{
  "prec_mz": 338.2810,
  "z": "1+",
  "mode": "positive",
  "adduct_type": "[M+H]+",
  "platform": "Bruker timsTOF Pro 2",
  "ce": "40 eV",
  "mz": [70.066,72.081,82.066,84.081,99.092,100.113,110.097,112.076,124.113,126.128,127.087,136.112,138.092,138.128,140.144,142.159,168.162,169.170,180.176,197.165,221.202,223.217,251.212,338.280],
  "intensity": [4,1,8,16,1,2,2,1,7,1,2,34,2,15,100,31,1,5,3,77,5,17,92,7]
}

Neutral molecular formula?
C19H35N3O2
Annotation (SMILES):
CC(C)(C)CN1CCCC(N2CCC(N3CCOCC3)CC2)C1=O
